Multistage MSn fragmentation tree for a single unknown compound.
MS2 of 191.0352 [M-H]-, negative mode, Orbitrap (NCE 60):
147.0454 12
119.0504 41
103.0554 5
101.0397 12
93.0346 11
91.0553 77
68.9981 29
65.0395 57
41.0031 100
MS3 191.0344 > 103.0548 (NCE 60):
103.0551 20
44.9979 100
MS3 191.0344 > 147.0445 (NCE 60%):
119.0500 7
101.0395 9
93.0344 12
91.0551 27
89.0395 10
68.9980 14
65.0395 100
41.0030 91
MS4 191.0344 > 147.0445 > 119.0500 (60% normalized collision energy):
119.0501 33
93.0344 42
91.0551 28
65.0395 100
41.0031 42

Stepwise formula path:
C10H7O4- -(C2O4)-> C8H7-
C10H7O4- -(CO2)-> C9H7O2- -(CO)-> C8H7O-
Write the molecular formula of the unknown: C10H8O4
Predicted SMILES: O=C(O)C1=Cc2cccc(O)c2OC1
Name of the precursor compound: 8-hydroxy-2H-chromene-3-carboxylic acid
